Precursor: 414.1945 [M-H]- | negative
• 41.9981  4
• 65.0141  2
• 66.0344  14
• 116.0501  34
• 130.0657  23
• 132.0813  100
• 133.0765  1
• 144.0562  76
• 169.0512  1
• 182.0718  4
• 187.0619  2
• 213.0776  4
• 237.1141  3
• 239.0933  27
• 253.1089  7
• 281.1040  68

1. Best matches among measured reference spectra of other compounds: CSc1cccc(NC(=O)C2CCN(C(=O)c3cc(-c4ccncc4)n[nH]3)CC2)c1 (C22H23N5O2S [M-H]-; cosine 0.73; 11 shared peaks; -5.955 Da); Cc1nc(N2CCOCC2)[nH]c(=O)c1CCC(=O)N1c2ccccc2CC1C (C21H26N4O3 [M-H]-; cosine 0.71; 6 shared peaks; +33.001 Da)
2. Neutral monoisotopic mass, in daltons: 415.2008
3. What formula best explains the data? C24H25N5O2
4. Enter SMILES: CC1Cc2ccccc2N1C(=O)C1CCN(C(=O)c2cc(-c3ccncc3)n[nH]2)CC1
5. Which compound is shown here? 2-METHYL-1-{1-[5-(PYRIDIN-4-YL)-1H-PYRAZOLE-3-CARBONYL]PIPERIDINE-4-CARBONYL}-2,3-DIHYDRO-1H-INDOLE
6. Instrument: Orbitrap ID-X
7. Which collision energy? NCE 60
